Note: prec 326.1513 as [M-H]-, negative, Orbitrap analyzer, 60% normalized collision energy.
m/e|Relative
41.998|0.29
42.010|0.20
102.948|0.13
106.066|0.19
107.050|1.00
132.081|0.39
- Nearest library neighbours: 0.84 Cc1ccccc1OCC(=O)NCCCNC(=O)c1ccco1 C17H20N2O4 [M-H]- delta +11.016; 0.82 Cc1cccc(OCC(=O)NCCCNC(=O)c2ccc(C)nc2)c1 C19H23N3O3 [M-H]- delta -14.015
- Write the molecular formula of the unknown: C18H21N3O3
- Which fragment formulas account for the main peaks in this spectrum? 132.081 C9H10N-; 107.050 C7H7O-; 41.998 CNO-
- Class-specific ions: 41.998 = cyanate
- Output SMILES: Cc1ccc(OCC(=O)NCCCNC(=O)c2cccnc2)cc1
- Name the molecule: N-[3-(2-p-Tolyloxy-acetylamino)-propyl]-nicotinamide
